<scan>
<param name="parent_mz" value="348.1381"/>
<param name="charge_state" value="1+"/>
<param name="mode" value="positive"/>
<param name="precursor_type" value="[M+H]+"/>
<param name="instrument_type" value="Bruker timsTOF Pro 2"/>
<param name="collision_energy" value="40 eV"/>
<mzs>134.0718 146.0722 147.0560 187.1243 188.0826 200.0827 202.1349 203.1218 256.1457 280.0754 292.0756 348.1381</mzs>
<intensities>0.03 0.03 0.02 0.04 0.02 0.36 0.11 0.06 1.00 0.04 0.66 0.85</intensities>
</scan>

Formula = C17H21N3O3S
Smiles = O=S1(=O)CCC(c2nc(-c3ccc(N4CCCCC4)cc3)no2)C1
